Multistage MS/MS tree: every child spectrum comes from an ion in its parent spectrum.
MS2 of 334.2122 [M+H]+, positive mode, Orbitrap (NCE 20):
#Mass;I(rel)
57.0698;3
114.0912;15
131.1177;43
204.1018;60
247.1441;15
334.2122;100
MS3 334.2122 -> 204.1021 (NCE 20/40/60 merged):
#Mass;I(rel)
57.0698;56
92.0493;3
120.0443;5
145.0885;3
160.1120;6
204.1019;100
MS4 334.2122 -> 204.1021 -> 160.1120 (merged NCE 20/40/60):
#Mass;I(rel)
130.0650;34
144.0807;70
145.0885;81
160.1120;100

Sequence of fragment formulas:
C18H28N3O3+ -(C6H14N2O)-> C12H14NO2+ -(CO2)-> C11H14N+
- Neutral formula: C18H27N3O3
- Candidate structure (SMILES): CC(C)(C)C(=O)Nc1ccccc1C(=O)NCCN1CCOCC1
